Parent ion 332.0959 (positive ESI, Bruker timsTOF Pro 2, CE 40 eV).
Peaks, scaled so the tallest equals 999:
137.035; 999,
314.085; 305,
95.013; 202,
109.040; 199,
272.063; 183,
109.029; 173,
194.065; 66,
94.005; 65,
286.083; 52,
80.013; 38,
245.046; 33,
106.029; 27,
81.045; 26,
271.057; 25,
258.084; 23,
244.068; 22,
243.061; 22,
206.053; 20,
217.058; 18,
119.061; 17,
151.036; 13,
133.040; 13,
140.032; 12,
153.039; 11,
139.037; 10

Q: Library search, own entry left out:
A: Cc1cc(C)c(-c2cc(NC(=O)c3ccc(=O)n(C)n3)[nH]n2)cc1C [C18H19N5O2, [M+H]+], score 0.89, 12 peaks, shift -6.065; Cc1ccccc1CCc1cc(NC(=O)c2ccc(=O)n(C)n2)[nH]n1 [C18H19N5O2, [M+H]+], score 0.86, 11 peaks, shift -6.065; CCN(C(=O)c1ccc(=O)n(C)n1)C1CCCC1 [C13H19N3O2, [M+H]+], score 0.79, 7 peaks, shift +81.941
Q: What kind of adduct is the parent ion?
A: [M+H]+
Q: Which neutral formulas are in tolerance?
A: C9H17Cl2F2N7 (-1.3 ppm), C15H11F2N5O2 (+1.6 ppm), C11H18N5O3PS (+5.5 ppm), C8H16F3N7S2 (+7.7 ppm); 68 CHNOPSFCl formulas within 10 ppm
Q: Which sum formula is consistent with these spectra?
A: C15H11F2N5O2
Q: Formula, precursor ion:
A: C15H12F2N5O2+
Q: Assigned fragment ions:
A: 314.085 C15H10F2N5O+; 137.035 C6H5N2O2+; 109.040 C5H5N2O+; 80.013 C4H2NO+
Q: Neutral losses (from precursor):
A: H2O (water) to 314.085
Q: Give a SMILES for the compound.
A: Cn1nc(C(=O)Nc2cc(-c3c(F)cccc3F)[nH]n2)ccc1=O
